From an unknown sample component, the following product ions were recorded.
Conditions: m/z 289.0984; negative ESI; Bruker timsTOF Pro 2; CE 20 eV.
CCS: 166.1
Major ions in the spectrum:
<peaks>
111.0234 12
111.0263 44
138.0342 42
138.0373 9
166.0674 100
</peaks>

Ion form [M-H]-; neutral M computed as 289.0984 + 1.0073 = 290.1057.
formula_candidates=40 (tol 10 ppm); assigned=C15H15FN2O3; error=-3.4 ppm; rdbe=9
My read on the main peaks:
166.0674 C9H9FNO-, loss of C6H5NO2
138.0373 C7H5FNO-, loss of C8H9NO2
111.0263 C6H4FO-, loss of C9H10N2O2
111.0234 C9H3-, loss of C6H11FN2O3
The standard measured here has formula C15H15FN2O3 and structure O=C(NCc1ccoc1)NC1CCOc2ccc(F)cc21.
Isomers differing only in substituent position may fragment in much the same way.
